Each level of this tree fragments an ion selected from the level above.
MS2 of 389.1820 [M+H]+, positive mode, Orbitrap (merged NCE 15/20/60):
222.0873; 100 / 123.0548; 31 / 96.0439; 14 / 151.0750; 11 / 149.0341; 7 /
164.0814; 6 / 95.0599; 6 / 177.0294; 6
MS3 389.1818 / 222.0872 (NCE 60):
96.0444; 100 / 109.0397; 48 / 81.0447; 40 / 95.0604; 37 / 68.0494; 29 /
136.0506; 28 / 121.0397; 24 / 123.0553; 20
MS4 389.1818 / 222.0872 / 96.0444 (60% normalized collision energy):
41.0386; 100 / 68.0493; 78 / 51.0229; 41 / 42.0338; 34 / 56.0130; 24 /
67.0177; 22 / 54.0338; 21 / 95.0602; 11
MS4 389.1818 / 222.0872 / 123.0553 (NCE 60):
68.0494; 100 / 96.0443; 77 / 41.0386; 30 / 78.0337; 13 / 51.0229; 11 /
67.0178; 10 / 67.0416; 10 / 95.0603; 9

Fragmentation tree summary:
C19H25N4O5+, minus C9H13NO2 gives C10H12N3O3+, minus C5H6N2O2 gives C5H6NO+
C19H25N4O5+, minus C9H13NO2 gives C10H12N3O3+, minus C4H5NO2 gives C6H7N2O+
Formula	C19H24N4O5
Name	N-[(3,5-DIMETHOXYPHENYL)METHYL]-2-({5-[(ETHYLCARBAMOYL)AMINO]PYRIDIN-2-YL}OXY)ACETAMIDE
Smiles	CCNC(=O)Nc1ccc(OCC(=O)NCc2cc(OC)cc(OC)c2)nc1
